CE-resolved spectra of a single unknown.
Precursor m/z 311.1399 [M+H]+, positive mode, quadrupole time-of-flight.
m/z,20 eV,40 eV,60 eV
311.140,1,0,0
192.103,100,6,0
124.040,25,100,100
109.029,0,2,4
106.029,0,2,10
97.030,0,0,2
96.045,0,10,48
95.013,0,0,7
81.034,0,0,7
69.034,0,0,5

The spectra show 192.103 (C11H14NO2+) as the strongest signal at low energy, with 124.040 (C6H6NO2+) taking its place at high energy.
Question: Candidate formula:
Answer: C18H18N2O3
Question: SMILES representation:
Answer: N#Cc1cccc(OCc2ccoc2C(=O)NC2CCCC2)c1
